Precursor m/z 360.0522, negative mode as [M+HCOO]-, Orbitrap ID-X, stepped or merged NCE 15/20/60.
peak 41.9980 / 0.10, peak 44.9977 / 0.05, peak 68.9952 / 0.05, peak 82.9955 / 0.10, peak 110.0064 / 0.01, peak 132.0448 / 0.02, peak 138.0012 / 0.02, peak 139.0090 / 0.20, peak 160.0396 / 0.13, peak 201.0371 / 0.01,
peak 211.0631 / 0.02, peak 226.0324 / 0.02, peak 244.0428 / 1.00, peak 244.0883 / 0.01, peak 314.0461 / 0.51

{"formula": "C14H12F3NO2S", "diagnostic_ions": "41.9980 = cyanate", "groups": "amide, alcohol, benzene ring, thiophene, trifluoromethyl", "smiles": "C(F)(F)(F)C(O)(CNC(=O)c1ccsc1)c1ccccc1"}
